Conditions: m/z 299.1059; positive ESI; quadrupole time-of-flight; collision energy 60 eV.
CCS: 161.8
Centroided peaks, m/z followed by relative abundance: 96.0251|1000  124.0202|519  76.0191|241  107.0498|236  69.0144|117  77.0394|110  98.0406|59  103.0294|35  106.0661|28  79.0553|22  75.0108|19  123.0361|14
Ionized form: [M+H]+. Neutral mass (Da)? 298.0978. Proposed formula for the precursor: C14H12FN6O+. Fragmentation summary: 124.0202 C6H3FNO+, 103.0294 C6H3N2+, 98.0406 C5H5FN+, 96.0251 C5H3FN+. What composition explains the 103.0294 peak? C6H3N2+. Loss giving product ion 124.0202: C8H9N5. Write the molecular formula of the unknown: C14H11FN6O. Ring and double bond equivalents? 12. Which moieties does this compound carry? amide, benzene ring, pyridine, aryl fluoride. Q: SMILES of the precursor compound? O=C(Nc1ccc(Cc2nnn[nH]2)cc1)c1ccncc1F.
